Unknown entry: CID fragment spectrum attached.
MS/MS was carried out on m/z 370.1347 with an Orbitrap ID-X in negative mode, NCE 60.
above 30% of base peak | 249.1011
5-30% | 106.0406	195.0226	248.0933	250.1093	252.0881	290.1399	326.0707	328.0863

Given [M-H]-, one obtains M = 370.1347 + 1.0073 = 371.1420 Da.
Of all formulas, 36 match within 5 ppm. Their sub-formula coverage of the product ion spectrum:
C18H21N5O2S +1.0 ppm, 100%
C16H23FN3O4P +2.6 ppm, 92%
C13H21F4N5OS +4.5 ppm, 98%
Equal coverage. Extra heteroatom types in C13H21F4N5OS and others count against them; C18H21N5O2S stands (+1.0 ppm, RDBE 11).
Interpreting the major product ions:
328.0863 C15H14N5O2S-, loss of propene (C3H6)
326.0707 C15H12N5O2S-, loss of C3H8
290.1399 C17H16N5-, loss of CH4O2S
250.1093 C14H12N5-, loss of C4H8O2S
248.0933 C14H10N5-, loss of C4H10O2S
Fragment-to-structure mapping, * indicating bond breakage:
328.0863 *n1c(-c2ccnc(Nc3ccc(S(C)(=O)=O)cc3)n2)cnc1C
326.0707 *n1c(-c2ccnc(Nc3ccc(S(C)(=O)=O)cc3)n2)cnc1C
290.1399 *c1ccc(Nc2nccc(-c3cnc(C)n3C(C)C)n2)cc1
250.1093 *c1ccc(Nc2nccc(-c3cnc(C)n3*)n2)cc1
Pretty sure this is Cc1ncc(-c2ccnc(Nc3ccc(S(C)(=O)=O)cc3)n2)n1C(C)C - formula checks out as C18H21N5O2S.
Isomers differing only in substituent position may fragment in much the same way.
